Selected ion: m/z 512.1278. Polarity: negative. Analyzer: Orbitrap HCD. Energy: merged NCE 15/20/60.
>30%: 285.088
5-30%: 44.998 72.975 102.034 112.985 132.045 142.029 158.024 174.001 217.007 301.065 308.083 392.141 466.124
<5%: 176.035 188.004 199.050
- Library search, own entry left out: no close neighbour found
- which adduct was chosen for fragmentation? [M+HCOO]-
- Best-fit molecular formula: C24H22FN3O4S
- What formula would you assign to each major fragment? 466.124 C24H21FN3O4S-, 301.065 C15H13N2O3S-, 217.007 C10H5N2O2S-, 199.050 C11H7N2O2-, 132.045 C8H6NO-, 102.034 C7H4N-, 72.975 C2HOS-
- What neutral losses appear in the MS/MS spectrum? CH2O2 (formic acid from the adduct) to 466.124
- Elucidated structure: O=C(CSc1nc2c(oc3ccccc32)c(=O)n1CC1CCCO1)NCc1ccc(F)cc1
